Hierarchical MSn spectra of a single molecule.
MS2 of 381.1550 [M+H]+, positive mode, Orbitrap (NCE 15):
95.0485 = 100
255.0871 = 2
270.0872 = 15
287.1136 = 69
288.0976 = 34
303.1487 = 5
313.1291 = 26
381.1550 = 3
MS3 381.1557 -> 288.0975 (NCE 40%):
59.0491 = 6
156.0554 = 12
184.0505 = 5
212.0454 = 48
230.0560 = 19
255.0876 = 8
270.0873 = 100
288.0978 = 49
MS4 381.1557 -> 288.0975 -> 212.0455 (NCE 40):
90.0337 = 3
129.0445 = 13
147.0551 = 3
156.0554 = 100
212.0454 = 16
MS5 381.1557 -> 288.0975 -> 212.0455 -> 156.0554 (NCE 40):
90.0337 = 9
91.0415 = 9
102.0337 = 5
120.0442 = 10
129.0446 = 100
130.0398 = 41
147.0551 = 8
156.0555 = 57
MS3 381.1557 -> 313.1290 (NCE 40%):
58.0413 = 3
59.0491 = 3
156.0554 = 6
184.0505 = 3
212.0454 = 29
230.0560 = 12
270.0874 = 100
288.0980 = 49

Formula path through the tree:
C20H21N4O4+ -(C4H4O)-> C16H17N4O3+
Empirical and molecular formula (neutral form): C20H20N4O4. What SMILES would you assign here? c1(C(C)NC(=O)c2cc3c(=O)n(CCOC)c4ccccc4n3n2)ccco1. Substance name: N-[1-(FURAN-2-YL)ETHYL]-5-(2-METHOXYETHYL)-4-OXO-4H,5H-PYRAZOLO[1,5-A]QUINOXALINE-2-CARBOXAMIDE.
